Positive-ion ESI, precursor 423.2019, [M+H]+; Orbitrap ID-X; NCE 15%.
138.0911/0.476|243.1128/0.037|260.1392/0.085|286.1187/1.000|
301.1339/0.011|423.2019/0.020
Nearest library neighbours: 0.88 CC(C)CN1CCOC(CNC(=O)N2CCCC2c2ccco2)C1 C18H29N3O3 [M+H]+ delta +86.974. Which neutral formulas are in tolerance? C13H32F2N6O3S2 (+0.2 ppm), C21H28F2N4OS (-1.3 ppm), C23H26N4O4 (-1.9 ppm), C21H25F3N4O2 (+3.9 ppm), C23H31FO4S (+4.5 ppm); 66 CHNOPSFCl formulas within 5 ppm. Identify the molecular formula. C23H26N4O4. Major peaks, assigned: 286.1187 C15H16N3O3+; 260.1392 C14H18N3O2+; 138.0911 C8H12NO+. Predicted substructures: methoxy, urea, benzene ring. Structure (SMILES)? c1cc(-c2ccc(=O)n(CCNC(=O)Nc3cc(C)ccc3OC)n2)ccc1OCC.
